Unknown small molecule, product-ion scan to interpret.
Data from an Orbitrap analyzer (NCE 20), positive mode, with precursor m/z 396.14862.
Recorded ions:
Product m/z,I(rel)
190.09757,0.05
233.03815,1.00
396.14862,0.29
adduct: [M+H]+
formula: C20H21N5O2S
smiles: Cc1c(C(=O)N2CCN(c3ccccn3)CC2)sc2nc3n(c(=O)c12)CCC3
name: 3-METHYL-2-{[4-(2-PYRIDYL)PIPERAZINO]CARBONYL}-7,8-DIHYDROPYRROLO[1,2-A]THIENO[2,3-D]PYRIMIDIN-4(6H)-ONE
